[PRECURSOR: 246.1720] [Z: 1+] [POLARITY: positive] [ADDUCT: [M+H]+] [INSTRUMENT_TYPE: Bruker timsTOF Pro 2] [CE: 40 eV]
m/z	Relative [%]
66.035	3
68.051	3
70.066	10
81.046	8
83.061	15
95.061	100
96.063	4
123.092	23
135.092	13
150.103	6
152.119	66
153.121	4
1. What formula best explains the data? C13H19N5
2. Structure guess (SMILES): Cc1n[nH]cc1CN1CCCC(c2ccn[nH]2)C1
